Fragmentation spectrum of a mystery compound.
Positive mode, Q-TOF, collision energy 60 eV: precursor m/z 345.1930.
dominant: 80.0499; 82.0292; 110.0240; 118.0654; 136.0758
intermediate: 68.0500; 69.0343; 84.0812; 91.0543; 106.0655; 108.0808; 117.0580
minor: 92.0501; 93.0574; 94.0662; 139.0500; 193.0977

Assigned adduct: [M+H]+. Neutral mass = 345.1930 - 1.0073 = 344.1857 Da.
The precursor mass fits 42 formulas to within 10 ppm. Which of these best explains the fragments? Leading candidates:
C11H24N10OS +0.6 ppm, 100%
C15H25FN4O4 -0.8 ppm, 100%
C16H29N2O4P -2.2 ppm, 100%
C18H24N4O3 +2.6 ppm, 100%
Candidate C18H24N4O3 preferred (+2.6 ppm, RDBE 9); candidates such as C11H24N10OS achieve the same coverage only with more heteroatom kinds.
Reading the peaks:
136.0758 C8H10NO+, loss of C10H15N3O2
118.0654 C8H8N+, loss of C10H17N3O3
110.0240 C5H4NO2+, loss of C13H21N3O
84.0812 C5H10N+, loss of C13H15N3O3; tetrahydropyridinium (piperidine type)
82.0292 C4H4NO+, loss of C14H21N3O2
80.0499 C5H6N+, loss of C13H19N3O3
68.0500 C4H6N+, loss of C14H19N3O3
Portions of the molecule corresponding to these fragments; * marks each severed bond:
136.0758 *C(=O)CCCn1cccc1
110.0240 *C(=O)c1cc(C)no1
84.0812 *C1CCCN(*)C1
82.0292 *c1cc(C)no1
Formula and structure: C18H24N4O3; Cc1cc(C(=O)N2CCCC(NC(=O)CCCn3cccc3)C2)on1
